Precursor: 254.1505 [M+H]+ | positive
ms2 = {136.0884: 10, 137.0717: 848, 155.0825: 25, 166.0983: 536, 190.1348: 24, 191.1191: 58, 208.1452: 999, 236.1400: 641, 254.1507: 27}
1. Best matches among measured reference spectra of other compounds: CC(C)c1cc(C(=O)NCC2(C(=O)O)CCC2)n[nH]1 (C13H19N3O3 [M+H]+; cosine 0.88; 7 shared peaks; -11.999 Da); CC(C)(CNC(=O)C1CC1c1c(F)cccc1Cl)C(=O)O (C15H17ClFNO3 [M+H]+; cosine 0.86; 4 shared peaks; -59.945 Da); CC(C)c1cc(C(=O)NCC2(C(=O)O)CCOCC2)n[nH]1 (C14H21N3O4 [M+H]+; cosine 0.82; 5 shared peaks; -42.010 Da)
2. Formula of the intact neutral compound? C12H19N3O3
3. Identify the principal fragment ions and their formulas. 236.1400 C12H18N3O2+, 208.1452 C11H18N3O+, 191.1191 C11H15N2O+, 166.0983 C8H12N3O+, 137.0717 C7H9N2O+
4. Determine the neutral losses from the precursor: H2O (water) to 236.1400, CH2O2 (formic acid (or H2O + CO)) to 208.1452
5. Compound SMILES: CC(C)c1cc(C(=O)NCC(C)(C)C(=O)O)n[nH]1
6. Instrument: Bruker timsTOF Pro 2
7. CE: 20 eV
